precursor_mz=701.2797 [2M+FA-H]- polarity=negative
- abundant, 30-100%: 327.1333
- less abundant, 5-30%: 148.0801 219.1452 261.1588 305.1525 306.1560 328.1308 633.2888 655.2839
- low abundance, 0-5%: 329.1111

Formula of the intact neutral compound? C18H20N2O4
Precursor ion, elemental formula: C37H41N4O10-
How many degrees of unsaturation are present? 10
Instrument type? Bruker timsTOF Pro 2
Which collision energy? 20/40/60 eV combined
CCS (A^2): 262.9
